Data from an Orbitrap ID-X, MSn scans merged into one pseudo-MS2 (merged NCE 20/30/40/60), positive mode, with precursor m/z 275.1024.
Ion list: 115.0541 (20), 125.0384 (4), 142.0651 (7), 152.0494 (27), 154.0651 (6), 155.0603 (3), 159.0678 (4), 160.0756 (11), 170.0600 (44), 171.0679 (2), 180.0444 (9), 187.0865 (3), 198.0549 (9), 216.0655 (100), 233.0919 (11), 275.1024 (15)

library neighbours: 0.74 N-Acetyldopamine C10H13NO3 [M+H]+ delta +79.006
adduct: [M+H]+
formula: C14H14N2O4
groups: carboxylic acid, amide, benzene ring, pyridine
smiles: CC(=O)NC(Cc1cc(=O)[nH]c2ccccc12)C(=O)O
